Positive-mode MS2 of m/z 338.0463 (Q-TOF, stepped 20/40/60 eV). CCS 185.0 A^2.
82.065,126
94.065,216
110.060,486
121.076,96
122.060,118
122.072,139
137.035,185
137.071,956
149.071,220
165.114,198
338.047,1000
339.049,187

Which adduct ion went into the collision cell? [M+H]+
Formula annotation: C15H13Cl2N3O2
What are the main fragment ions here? 149.071 C8H9N2O+; 137.071 C7H9N2O+; 137.035 C6H5N2O2+; 122.072 C6H8N3+; 121.076 C7H9N2+
Which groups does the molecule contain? amide, benzene ring, pyrimidine, aryl chloride
In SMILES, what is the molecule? O=C(Cn1cnc2c(c1=O)CCC2)Nc1ccc(Cl)c(Cl)c1
